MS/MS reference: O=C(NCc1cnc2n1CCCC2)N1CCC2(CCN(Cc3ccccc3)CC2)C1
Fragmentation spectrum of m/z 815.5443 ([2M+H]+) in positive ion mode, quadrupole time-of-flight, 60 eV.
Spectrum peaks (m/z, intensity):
m=123.0924 h=174 (C7H11N2+)
m=135.0945 h=25
m=178.1005 h=71
m=274.1926 h=25 (C16H24N3O+)
m=408.2740 h=999 (C24H34N5O+)
